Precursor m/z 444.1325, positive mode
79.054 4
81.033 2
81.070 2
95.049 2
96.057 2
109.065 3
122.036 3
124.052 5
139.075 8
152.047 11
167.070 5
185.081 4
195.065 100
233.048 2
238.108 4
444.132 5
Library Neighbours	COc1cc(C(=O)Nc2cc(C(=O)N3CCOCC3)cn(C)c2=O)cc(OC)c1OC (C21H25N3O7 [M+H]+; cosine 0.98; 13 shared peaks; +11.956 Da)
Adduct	[M+H]+
Neutral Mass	443.1248
Candidate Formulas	C11H27ClFN5O8S (-0.1 ppm), C22H22ClN3O5 (+1.0 ppm), C18H23FN3O7P (-1.2 ppm), C29H15F2N3 (+4.1 ppm); 125 CHNOPSFCl formulas within 5 ppm
Formula	C22H22ClN3O5
Smiles	COc1cc(C(=O)NCCn2nc(-c3ccc(Cl)cc3)ccc2=O)cc(OC)c1OC
Instrument	Orbitrap ID-X
Collision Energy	merged NCE 20/30/60
